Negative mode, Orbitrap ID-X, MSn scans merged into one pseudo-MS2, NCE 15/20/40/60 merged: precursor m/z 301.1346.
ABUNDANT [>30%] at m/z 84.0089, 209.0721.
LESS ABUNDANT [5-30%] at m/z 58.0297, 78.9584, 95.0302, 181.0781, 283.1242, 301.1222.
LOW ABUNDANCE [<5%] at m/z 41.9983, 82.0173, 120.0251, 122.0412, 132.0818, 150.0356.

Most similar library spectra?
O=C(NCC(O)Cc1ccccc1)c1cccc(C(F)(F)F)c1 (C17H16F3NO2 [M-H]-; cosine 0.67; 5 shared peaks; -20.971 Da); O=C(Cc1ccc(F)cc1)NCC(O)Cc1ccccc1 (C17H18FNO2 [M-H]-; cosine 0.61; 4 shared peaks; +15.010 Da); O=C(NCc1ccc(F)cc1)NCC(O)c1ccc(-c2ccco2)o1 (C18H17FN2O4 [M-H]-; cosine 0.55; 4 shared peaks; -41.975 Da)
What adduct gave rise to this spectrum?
[M-H]-
What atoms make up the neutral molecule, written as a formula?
C17H19FN2O2
Key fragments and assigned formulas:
283.1242 C17H16FN2O-, 181.0781 C9H10FN2O-, 150.0356 C8H5FNO-, 132.0818 C9H10N-, 122.0412 C7H5FN-, 95.0302 C6H4F-, 84.0089 C3H2NO2-, 58.0297 C2H4NO-
Which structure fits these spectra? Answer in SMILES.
O=C(NCc1ccc(F)cc1)NCC(O)Cc1ccccc1
